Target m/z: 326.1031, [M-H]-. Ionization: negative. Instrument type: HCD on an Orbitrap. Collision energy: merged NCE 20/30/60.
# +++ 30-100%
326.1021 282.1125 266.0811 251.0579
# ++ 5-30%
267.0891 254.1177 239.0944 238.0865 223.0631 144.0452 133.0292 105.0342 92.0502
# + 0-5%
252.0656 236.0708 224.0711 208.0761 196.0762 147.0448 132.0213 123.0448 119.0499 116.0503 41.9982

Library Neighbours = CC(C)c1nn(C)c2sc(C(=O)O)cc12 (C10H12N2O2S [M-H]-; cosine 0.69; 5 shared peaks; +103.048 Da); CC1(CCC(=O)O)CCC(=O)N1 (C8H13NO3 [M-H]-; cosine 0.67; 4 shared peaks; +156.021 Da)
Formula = C18H17NO5
Fragments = 282.1125 C17H16NO3-, 266.0811 C16H12NO3-, 251.0579 C15H9NO3-, 144.0452 C9H6NO-, 133.0292 C8H5O2-
Class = Cinnamic acid amides
Name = tranilast
Smiles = COc1ccc(C=CC(=O)Nc2ccccc2C(=O)O)cc1OC
